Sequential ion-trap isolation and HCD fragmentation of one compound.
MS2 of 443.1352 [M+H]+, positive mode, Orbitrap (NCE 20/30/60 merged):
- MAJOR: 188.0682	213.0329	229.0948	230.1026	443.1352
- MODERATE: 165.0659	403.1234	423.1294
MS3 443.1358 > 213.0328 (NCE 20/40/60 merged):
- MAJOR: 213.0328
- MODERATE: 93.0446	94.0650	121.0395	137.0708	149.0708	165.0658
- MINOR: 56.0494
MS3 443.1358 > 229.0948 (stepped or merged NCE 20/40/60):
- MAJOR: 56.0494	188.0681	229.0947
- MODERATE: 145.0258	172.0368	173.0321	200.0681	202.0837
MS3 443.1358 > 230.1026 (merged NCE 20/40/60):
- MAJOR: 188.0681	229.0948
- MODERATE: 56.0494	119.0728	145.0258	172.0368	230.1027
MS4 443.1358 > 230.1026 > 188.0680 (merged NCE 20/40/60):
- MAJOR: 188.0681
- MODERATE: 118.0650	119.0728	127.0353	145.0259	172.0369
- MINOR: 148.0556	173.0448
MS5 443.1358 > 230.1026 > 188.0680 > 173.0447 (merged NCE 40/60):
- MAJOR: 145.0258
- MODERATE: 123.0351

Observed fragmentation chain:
C19H22F3N4O3S+ -(C11H13F3N2)-> C8H9N2O3S+
C19H22F3N4O3S+ -(C8H10N2O3S)-> C11H12F3N2+
Predicted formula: C19H21F3N4O3S
Resolved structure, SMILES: c1ccc(N2CCN(S(=O)(=O)c3cc4n(c3)CCCNC4=O)CC2)cc1C(F)(F)F
So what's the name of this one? 8-({4-[3-(TRIFLUOROMETHYL)PHENYL]PIPERAZIN-1-YL}SULFONYL)-1H,2H,3H,4H,5H-PYRROLO[1,2-A][1,4]DIAZEPIN-1-ONE
